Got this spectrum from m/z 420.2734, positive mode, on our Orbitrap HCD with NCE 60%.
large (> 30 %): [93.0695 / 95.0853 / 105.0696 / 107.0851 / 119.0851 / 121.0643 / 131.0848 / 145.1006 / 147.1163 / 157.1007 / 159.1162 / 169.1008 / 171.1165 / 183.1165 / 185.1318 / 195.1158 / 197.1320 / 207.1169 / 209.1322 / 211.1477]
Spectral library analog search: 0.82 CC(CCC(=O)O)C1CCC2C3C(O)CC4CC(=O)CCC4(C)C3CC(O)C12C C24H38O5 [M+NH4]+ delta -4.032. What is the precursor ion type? [M+NH4]+. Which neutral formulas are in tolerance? C18H35N4O4P (0.0 ppm), C11H35N10O2PS (-1.7 ppm), C15H33F3N6OS (+1.8 ppm), C24H34O5 (-2.6 ppm), C20H30F4N4 (-2.7 ppm); 32 CHNOPSFCl formulas within 5 ppm. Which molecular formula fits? C24H34O5. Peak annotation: 211.1477 C16H19+; 197.1320 C15H17+; 159.1162 C12H15+; 157.1007 C12H13+; 147.1163 C11H15+; 145.1006 C11H13+; 107.0851 C8H11+; 105.0696 C8H9+. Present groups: carboxylic acid, ketone, steroid-type tetracycle. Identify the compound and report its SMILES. CC(CCC(=O)O)C1CCC2C3C(=O)CC4CC(=O)CCC4(C)C3CC(=O)C12C. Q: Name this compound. dehydrocholic acid.
